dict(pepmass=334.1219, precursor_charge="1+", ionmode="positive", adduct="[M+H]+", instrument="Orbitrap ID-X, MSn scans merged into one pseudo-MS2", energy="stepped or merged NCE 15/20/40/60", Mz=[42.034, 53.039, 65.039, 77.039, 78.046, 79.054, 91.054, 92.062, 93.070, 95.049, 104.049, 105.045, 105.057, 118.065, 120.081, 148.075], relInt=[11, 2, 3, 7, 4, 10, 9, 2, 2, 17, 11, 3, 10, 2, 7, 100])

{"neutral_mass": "333.1147", "formula": "C16H19N3O3S", "smiles": "CCOC(=O)c1sc(NC(=O)c2ccc(N(C)C)cc2)nc1C"}
